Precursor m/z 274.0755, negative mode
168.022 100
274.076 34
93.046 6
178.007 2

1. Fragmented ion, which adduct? [M-H]-
2. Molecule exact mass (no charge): 275.0825
3. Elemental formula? C14H14ClN3O
4. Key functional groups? amide, benzene ring, imidazole, aryl chloride
5. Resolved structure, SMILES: Cc1ccc(Cl)cc1C(=O)N1CCc2nc[nH]c2C1
6. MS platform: Bruker timsTOF Pro 2
7. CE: 20 eV
8. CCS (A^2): 164.1
